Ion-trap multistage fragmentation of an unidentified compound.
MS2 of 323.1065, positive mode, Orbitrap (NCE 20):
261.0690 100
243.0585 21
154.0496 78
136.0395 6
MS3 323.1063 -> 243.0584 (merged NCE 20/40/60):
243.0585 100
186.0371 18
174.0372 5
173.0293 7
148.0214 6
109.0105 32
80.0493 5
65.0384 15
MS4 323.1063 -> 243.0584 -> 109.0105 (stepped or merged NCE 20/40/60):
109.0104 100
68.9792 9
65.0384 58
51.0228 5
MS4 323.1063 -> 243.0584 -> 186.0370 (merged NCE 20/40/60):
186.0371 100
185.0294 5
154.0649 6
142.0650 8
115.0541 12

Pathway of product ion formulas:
C15H19N2O4S+ -(C2H8O3)-> C13H11N2OS+ -(C7H6N2O)-> C6H5S+
C15H19N2O4S+ -(C2H8O3)-> C13H11N2OS+ -(C2H3NO)-> C11H8NS+
adduct	[M+H]+
formula	C15H18N2O4S
smiles	Cn1cccc(C(=O)NCC(OCCO)c2cccs2)c1=O
